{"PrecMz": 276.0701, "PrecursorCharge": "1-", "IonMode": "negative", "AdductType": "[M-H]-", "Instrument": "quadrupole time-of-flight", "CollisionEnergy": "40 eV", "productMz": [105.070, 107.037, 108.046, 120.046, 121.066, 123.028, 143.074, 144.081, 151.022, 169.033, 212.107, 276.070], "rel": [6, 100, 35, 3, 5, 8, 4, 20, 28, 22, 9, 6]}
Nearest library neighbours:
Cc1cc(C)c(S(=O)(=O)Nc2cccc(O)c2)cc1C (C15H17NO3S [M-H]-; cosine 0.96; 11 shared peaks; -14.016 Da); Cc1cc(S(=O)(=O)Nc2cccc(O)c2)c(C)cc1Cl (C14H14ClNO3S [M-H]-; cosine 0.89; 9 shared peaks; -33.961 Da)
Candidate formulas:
C14H15NO3S (+0.4 ppm), C9H16ClN5OS (+3.5 ppm), C9H15F4NO2S (+5.1 ppm), C11H17Cl2N3O (+9.1 ppm); 30 CHNOPSFCl formulas within 10 ppm
What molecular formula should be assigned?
C14H15NO3S
Identify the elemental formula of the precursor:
C14H14NO3S-
Putative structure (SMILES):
Cc1ccc(C)c(S(=O)(=O)Nc2cccc(O)c2)c1
Name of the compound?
N-(3-hydroxyphenyl)-2,5-dimethylbenzene-1-sulfonamide
